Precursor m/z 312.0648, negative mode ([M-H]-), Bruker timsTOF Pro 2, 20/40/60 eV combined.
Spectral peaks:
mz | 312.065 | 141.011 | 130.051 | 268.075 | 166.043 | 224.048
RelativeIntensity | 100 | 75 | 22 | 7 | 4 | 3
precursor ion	C14H15ClNO5-
fragments	268.075 C13H15ClNO3-, 166.043 C9H9ClN-, 141.011 C7H6ClO-, 130.051 C5H8NO3-
neutral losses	CO2 (carbon dioxide) to 268.075
formula	C14H16ClNO5
smiles	Cc1c(Cl)cccc1OCC(=O)N1CCOC(C(=O)O)C1
